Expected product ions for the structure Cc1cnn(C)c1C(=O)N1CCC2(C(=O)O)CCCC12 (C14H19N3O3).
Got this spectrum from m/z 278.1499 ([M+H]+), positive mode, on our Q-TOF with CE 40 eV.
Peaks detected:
tall (over 30%) at m/z 91.056 [C7H7+] 93.071 [C7H9+] 123.056 [C6H7N2O+] 136.077 [C8H10NO+].
medium (5 to 30%) at m/z 77.040 [C6H5+] 79.056 [C6H7+] 95.087 [C7H11+] 107.050 [C7H7O+] 108.082 [C7H10N+] 278.150 [C14H20N3O3+].
short (up to 5%) at m/z 97.078 [C5H9N2+] 110.097 [C7H12N+] 119.050 [C8H7O+].
